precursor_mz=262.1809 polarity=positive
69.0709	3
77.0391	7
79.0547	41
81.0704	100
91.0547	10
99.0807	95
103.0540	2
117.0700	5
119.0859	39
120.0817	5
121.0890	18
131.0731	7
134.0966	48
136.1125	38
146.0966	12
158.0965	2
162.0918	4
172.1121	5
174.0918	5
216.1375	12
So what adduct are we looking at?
[M+H]+
Possible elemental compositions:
C9H23N7S (+0.2 ppm), C13H24FNO3 (-1.5 ppm), C16H23NO2 (+2.9 ppm), C11H24ClN5 (+6.1 ppm), C9H20FN7O (+8.8 ppm)
Formula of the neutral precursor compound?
C16H23NO2
Which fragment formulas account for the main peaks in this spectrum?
134.0966 C9H12N+; 119.0859 C9H11+; 99.0807 C6H11O+; 81.0704 C6H9+; 79.0547 C6H7+
Loss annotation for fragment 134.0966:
C7H12O2
Putative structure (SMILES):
c1c(C)cc(C)c(NC(=O)C2CC(C)CCO2)c1C
Instrument:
Bruker timsTOF Pro 2
CE:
40 eV
CCS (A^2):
163.3
